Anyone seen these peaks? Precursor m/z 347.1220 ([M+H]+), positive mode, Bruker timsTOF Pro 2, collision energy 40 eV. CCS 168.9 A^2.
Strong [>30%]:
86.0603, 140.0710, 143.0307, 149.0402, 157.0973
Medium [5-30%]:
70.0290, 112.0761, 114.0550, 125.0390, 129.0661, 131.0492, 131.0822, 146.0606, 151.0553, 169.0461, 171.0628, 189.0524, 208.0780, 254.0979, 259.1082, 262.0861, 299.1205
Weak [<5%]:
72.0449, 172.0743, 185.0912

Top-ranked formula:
C15H17F3N2O4
What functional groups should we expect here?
amide; benzene ring; morpholine; trifluoromethyl
Structure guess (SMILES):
CC(Oc1ccccc1C(F)(F)F)C(=O)N1CCOC(C(N)=O)C1
